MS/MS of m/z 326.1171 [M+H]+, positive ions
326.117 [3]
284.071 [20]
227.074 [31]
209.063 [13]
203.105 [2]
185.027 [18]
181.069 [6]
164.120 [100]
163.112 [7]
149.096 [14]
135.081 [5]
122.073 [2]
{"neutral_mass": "325.1096", "candidate_formulas": "C14H19N3O4S (+0.6 ppm), C16H20ClNO4 (+5.3 ppm), C12H22ClFN3O2P (-7.4 ppm); 57 CHNOPSFCl formulas within 10 ppm", "formula": "C14H19N3O4S", "fragments": "284.071 C11H14N3O4S+; 227.074 C11H15O3S+; 185.027 C8H9O3S+", "neutral_losses": "C3H6 (propene) to 284.071", "smiles": "c1(OC)cc(C(C)C)c(S(=O)(=O)Nc2nonc2C)cc1C", "instrument": "Bruker timsTOF Pro 2", "collision_energy": "20 eV", "ccs": "175.7"}
